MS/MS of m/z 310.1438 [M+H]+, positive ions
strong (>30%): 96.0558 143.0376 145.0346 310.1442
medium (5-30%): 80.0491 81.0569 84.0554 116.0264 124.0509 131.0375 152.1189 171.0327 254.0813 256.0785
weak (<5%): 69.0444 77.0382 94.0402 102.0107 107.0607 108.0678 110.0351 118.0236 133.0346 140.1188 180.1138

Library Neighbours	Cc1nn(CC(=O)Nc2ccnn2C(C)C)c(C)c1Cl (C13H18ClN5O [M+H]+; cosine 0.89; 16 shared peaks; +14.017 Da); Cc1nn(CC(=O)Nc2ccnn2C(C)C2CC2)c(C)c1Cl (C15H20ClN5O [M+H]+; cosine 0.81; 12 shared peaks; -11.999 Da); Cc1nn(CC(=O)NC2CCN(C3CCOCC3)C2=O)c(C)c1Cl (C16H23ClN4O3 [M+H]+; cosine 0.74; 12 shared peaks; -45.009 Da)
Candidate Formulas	C10H21FN5O3P (-0.3 ppm), C9H17F2N7O3 (+1.4 ppm), C14H20ClN5O (+2.9 ppm), C12H24FN3OS2 (+6.6 ppm), C13H24ClNO5 (+7.2 ppm); 32 CHNOPSFCl formulas within 10 ppm
Formula	C14H20ClN5O
Fragments	254.0813 C10H13ClN5O+; 152.1189 C8H14N3+; 143.0376 C6H8ClN2+; 96.0558 C4H6N3+; 84.0554 C3H6N3+
Neutral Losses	C4H8 (butene) to 254.0813
Smiles	N(C(=O)Cn1nc(C)c(Cl)c1C)c1ccnn1CCCC
Instrument	Bruker timsTOF Pro 2
Collision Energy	20/40/60 eV combined
Ccs	173.1
